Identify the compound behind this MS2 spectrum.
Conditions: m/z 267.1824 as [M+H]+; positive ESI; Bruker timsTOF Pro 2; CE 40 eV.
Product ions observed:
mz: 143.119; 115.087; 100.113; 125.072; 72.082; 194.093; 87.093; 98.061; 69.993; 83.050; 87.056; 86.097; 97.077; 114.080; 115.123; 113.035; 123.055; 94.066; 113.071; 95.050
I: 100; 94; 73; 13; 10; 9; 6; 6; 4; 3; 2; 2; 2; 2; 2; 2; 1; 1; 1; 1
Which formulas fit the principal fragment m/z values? 194.093 C9H12N3O2+; 143.119 C7H15N2O+; 125.072 C6H9N2O+; 115.087 C5H11N2O+; 100.113 C6H14N+; 98.061 C5H8NO+; 87.093 C4H11N2+; 72.082 C4H10N+
Observed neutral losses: C4H11N (diethylamine) to 194.093
Deduce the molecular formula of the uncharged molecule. C13H22N4O2
Degree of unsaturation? 5
Please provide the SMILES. CCN(CC)CCNC(=O)c1nnc(C2(C)CC2)o1
